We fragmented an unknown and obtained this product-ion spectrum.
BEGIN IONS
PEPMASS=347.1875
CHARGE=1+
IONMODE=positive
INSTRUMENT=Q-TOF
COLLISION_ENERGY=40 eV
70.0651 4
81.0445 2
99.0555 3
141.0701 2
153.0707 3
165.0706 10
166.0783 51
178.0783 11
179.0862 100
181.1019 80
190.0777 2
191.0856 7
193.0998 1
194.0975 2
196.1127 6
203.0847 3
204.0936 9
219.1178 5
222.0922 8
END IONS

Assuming [M+H]+, what neutral mass results? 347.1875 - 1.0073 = 346.1802 Da.
Formula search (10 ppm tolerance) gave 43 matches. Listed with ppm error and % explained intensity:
C18H23FN4O2 -0.8 ppm, 91%
C21H22N4O +2.5 ppm, 98%
C11H20F2N10O +3.6 ppm, 95%
C14H19FN10 +6.9 ppm, 94%
Looks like C21H22N4O is the answer: fragments fit, +2.5 ppm, RDBE 13.
Working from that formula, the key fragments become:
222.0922 C15H12NO+, loss of C6H11N3
196.1127 C14H14N+, loss of C7H9N3O
181.1019 C14H13+, loss of C7H10N4O
179.0862 C14H11+, loss of C7H12N4O
178.0783 C14H10+, loss of C7H13N4O
166.0783 C13H10+, loss of C8H13N4O
165.0706 C13H9+, loss of C8H14N4O
Explained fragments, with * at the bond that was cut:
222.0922 *Cc1ccc(-c2ccccc2CNC(*)=O)cc1
196.1127 *Cc1ccc(-c2ccccc2CN*)cc1
181.1019 *Cc1ccc(-c2ccccc2C*)cc1
179.0862 *Cc1ccc(-c2ccccc2C*)cc1
The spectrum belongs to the C21H22N4O compound O=C(NCc1ccccc1-c1ccc(Cn2ccnc2)cc1)NC1CC1.
